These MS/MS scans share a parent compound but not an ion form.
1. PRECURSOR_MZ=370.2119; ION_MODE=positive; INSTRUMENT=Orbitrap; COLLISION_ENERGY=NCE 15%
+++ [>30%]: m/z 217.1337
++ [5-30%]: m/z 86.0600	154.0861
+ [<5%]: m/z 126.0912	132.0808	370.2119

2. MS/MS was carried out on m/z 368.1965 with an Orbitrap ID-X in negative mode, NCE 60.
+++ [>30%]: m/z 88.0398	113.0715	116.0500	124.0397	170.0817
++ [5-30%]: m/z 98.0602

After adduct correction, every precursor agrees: 369.2046 from 370.2119 as [M+H]+; 369.2038 from 368.1965 as [M-H]-.
formula: C21H27N3O3
fragments: from the [M-H]- precursor, 170.0817 C8H12NO3-; 124.0397 C6H6NO2-; 116.0500 C8H6N-; 113.0715 C5H9N2O-; 88.0398 C3H6NO2-
smiles: CC(NC(=O)C1CCC1)C(=O)N1CCOCC1Cc1c[nH]c2ccccc12
